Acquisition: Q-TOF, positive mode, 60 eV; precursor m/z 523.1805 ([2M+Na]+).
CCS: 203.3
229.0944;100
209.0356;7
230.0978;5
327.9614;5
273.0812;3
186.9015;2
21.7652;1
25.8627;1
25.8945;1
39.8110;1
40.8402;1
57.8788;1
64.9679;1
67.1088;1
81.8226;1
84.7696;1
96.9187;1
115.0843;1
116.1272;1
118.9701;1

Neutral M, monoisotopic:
250.0954
Which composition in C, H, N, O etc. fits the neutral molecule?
C12H14N2O4
What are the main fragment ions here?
229.0944 C11H14N2NaO2+
2D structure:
O=C(NCC1CCCO1)c1ccnc(C(=O)O)c1
